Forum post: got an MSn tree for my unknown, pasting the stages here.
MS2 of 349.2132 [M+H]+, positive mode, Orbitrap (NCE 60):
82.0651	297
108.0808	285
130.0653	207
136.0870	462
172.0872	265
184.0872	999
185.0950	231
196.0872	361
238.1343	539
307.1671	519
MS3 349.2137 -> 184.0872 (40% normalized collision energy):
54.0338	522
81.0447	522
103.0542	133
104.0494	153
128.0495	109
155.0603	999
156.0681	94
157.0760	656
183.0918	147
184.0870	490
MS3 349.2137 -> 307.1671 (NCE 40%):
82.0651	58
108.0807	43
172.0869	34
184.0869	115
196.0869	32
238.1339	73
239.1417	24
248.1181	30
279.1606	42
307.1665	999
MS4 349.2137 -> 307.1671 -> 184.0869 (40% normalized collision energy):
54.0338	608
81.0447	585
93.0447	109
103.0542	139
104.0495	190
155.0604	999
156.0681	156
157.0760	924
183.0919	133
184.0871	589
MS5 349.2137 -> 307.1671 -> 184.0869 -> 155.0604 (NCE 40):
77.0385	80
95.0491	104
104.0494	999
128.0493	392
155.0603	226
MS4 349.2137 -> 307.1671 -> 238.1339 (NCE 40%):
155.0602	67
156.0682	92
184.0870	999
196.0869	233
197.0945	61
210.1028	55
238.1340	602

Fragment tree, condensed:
C20H25N6+ -(C9H15N3)-> C11H10N3+
C20H25N6+ -(C3H6)-> C17H19N6+ -(C6H9N3)-> C11H10N3+ -(CH3N)-> C10H7N2+
C20H25N6+ -(C3H6)-> C17H19N6+ -(C2H3N3)-> C15H16N3+
FORMULA: C20H24N6
SMILES: CC(C)n1cnnc1C1CCN(c2ccnc(-c3ccccc3)n2)CC1
